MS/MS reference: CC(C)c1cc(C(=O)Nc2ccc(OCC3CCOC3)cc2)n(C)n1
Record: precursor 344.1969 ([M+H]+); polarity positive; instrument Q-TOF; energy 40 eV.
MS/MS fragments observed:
strong (>30%): 151.0872 125.1077 83.0604
medium (5-30%): 344.1978 272.1405 260.1396 259.1316 218.0923 124.0993 123.0921 109.0402 108.0448
CCS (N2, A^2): 202.3
